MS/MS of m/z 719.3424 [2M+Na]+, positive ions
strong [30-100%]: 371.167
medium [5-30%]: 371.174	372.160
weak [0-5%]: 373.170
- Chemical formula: C15H23F3N4O2
- Instrument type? Bruker timsTOF Pro 2
- CE: 40 eV
- Collision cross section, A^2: 250.2
